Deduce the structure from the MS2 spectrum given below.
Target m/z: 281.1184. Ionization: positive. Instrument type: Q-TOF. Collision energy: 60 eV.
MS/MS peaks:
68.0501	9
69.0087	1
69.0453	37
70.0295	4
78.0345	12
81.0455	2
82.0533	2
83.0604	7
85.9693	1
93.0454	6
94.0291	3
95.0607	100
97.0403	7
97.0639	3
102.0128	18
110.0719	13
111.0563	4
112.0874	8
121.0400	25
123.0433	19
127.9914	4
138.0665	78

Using [M+H]+, the arithmetic 281.1184 - 1.0073 gives 280.1111 Da for M.
Elemental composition C11H16N6OS (+1.8 ppm, RDBE 7), picked from 27 formulas within 10 ppm.
Consistent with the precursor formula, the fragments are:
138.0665 C6H8N3O+, loss of C5H9N3S
121.0400 C6H5N2O+, loss of C5H12N4S
112.0874 C5H10N3+, loss of C6H7N3OS
110.0719 C5H8N3+, loss of C6H9N3OS
102.0128 C2H4N3S+, loss of C9H13N3O
95.0607 C5H7N2+, loss of C6H10N4OS
78.0345 C5H4N+, loss of C6H13N5OS
Structural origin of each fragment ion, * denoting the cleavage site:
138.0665 *C(=O)Nc1c(C)nn(*)c1C
112.0874 *Nc1c(C)nn(*)c1C
110.0719 *Nc1c(C)nn(*)c1C
102.0128 *Nc1nncs1
Best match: 3-[3,5-dimethyl-1-(propan-2-yl)-1H-pyrazol-4-yl]-1-(1,3,4-thiadiazol-2-yl)urea (C11H16N6OS), SMILES Cc1nn(C(C)C)c(C)c1NC(=O)Nc1nncs1
